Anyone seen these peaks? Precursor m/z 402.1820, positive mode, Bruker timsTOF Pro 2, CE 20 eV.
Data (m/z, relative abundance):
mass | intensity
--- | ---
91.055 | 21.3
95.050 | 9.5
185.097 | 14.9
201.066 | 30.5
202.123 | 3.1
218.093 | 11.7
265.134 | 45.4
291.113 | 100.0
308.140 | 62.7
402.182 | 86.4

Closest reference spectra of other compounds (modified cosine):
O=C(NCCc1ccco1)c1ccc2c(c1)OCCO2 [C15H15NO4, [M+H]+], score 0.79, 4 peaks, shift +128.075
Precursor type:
[M+H]+
Give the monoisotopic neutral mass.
401.1739
Which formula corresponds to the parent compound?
C24H23N3O3
Deduced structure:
COc1ccc(-c2nn(Cc3ccccc3)cc2C(=O)NCCc2ccco2)cc1
